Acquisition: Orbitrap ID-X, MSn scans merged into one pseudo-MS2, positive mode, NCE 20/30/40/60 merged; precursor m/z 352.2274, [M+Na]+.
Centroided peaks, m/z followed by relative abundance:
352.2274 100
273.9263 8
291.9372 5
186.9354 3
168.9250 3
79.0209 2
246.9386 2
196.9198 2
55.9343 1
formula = C17H35NO3Si
precursor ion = C17H35NNaO3Si+
rdbe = 2
smiles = CC=CC(CC(=O)N(C)OC)O[Si](C(C)C)(C(C)C)C(C)C
name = (R,E)-N-Methoxy-N-methyl-3-((triisopropylsilyl)oxy)hex-4-enamide
